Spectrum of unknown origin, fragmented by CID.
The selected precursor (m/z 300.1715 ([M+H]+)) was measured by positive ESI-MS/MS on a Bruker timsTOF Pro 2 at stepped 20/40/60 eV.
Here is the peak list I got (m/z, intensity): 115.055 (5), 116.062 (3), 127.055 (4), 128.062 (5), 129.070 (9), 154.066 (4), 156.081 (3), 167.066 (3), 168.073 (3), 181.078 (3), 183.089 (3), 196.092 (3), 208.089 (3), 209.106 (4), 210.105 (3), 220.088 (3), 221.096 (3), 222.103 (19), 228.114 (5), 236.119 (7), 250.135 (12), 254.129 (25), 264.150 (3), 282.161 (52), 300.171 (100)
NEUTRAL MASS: 299.1634
PRECURSOR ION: C17H22N3O2+
FRAGMENTS: 282.161 C17H20N3O+; 254.129 C15H16N3O+; 250.135 C16H16N3+; 236.119 C15H14N3+; 228.114 C13H14N3O+; 222.103 C14H12N3+; 209.106 C14H13N2+; 154.066 C11H8N+
NEUTRAL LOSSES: H2O (water) to 282.161
FORMULA: C17H21N3O2
RDBE: 9
GROUPS: alcohol, benzene ring, piperidine, pyrimidine
SMILES: c1(CCO)ccccc1-c1cnc(N2CCCC(O)C2)nc1
